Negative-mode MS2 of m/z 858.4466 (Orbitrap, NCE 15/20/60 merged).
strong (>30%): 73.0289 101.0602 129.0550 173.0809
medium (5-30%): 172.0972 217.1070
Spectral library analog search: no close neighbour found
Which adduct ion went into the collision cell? [M+HCOO]-
Exact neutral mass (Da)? 813.4511
Formula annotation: C41H67NO15
Exercise: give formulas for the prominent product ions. 217.1070 C10H17O5-, 173.0809 C8H13O4-, 129.0550 C6H9O3-, 101.0602 C5H9O2-, 73.0289 C3H5O2-
Lost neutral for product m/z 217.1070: C32H51NO12
2D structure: CCC(=O)OC1CC(=O)OC(C)CC=CC=CC(O)C(C)CC(CC=O)C(OC2OC(C)C(OC3CC(C)(O)C(OC(=O)CC)C(C)O3)C(N(C)C)C2O)C1OC
What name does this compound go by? Midecamycin
Which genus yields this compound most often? Streptomyces
